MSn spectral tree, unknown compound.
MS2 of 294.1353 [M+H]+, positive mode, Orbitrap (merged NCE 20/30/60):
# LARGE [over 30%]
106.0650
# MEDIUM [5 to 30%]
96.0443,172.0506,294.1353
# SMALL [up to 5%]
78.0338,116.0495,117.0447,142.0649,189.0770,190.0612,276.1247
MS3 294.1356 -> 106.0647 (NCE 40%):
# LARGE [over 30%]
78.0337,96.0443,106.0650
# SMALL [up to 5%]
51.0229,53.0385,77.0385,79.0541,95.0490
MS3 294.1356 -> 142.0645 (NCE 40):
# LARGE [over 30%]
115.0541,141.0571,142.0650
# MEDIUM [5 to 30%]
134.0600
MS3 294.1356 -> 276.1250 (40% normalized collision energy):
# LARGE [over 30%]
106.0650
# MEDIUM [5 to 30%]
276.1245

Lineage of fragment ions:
C16H16N5O+ -(C9H8N4O)-> C7H8N+
C16H16N5O+ -(H2O)-> C16H14N5+
Q: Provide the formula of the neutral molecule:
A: C16H15N5O
Q: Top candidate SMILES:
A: CC(NC(=O)c1cnn(-c2ccccc2)n1)c1ccccn1
